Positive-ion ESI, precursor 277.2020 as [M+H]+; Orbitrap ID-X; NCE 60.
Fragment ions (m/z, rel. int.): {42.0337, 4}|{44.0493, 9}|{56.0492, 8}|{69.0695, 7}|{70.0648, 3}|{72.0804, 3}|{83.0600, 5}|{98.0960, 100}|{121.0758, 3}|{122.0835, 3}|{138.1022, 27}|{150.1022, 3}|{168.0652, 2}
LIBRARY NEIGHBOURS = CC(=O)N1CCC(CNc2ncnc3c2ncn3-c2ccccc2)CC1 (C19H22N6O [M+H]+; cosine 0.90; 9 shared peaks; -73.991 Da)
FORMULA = C15H24N4O
RDBE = 6
GROUPS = amide; piperidine; pyrimidine
SMILES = CCc1nc(C)cc(NCC2CCN(C(C)=O)CC2)n1
